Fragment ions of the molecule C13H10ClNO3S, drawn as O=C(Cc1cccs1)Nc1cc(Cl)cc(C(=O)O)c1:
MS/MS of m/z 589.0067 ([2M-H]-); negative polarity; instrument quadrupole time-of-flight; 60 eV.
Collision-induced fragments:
97.012:16[C5H5S-] 170.001:3[C7H5ClNO2-] 195.980:9[C8H3ClNO3-] 214.033:100[C12H8NOS-] 250.009:22[C12H9ClNOS-] 294.000:21[C13H9ClNO3S-]
CCS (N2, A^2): 238.0
